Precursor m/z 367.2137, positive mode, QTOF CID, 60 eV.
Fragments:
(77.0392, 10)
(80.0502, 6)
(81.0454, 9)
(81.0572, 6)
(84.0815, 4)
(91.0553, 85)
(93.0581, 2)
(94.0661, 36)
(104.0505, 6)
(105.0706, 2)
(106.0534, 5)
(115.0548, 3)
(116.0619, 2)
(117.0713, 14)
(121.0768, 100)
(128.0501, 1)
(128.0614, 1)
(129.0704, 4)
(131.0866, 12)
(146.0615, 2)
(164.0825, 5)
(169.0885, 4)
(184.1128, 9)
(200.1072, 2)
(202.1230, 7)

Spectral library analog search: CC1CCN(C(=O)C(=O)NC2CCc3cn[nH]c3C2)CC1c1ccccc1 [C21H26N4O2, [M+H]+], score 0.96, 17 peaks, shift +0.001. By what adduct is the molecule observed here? [M+H]+. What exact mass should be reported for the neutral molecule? 366.2056. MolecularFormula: C21H26N4O2. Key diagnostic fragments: 91.0553 = benzyl/tropylium; 77.0392 = phenyl. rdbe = 11. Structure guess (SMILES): N(C(=O)C(=O)N1CCC(C)C(c2ccccc2)C1)C1CCc2[nH]ncc2C1.
